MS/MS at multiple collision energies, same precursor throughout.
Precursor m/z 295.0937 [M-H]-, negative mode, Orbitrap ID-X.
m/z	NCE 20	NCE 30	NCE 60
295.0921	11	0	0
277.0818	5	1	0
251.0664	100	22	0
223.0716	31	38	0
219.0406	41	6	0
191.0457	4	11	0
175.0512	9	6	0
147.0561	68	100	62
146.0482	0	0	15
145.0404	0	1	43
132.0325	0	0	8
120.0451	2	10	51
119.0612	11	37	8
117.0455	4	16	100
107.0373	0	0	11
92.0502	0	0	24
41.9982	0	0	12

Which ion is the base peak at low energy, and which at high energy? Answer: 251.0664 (C11H11N2O5-) and 117.0455 (C7H5N2-), respectively.
Product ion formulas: 251.0664 C11H11N2O5-; 223.0716 C10H11N2O4-; 219.0406 C10H7N2O4-; 191.0457 C9H7N2O3-; 147.0561 C8H7N2O-; 146.0482 C8H6N2O-; 145.0404 C8H5N2O-; 120.0451 C7H6NO-
Candidate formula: C13H16N2O6
What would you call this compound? N--Formylantimycic acid methyl ester
Connectivity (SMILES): C(NC(=O)c1cccc(NC=O)c1O)(C(=O)OC)C(C)O
